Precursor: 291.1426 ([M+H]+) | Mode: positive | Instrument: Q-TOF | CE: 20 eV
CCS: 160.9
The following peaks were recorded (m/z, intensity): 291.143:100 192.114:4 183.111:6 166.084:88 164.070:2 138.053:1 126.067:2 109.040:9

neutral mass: 290.1354
candidate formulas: C12H17F3N4O (-0.4 ppm), C13H22O7 (-4.2 ppm), C12H20F2N4S (-8.1 ppm), C10H19FN6OS (+9.7 ppm); 23 CHNOPSFCl formulas within 10 ppm
formula: C12H17F3N4O
fragments: 183.111 C7H14F3N2+; 166.084 C7H11F3N+; 109.040 C5H5N2O+
smiles: Cc1ncc(C(=O)NC2CCN(CC(F)(F)F)CC2)[nH]1
